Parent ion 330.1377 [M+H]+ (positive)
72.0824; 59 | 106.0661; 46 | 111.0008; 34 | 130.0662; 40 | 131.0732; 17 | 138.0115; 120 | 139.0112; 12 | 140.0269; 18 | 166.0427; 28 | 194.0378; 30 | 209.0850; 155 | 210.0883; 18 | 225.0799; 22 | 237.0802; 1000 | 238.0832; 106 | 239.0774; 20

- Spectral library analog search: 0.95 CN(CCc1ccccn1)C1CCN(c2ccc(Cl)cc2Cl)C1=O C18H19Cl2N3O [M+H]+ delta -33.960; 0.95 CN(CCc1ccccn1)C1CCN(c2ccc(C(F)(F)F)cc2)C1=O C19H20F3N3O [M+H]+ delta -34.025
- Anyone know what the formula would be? C18H20ClN3O
- What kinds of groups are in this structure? lactam, tertiary amine, benzene ring, pyridine, aryl chloride
- Which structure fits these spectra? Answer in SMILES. C1CN(c2ccccc2Cl)C(=O)C1N(C)CCc1ccncc1
- Which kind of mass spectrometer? Bruker timsTOF Pro 2
- Collision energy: 20/40/60 eV combined
- Collision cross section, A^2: 173.1
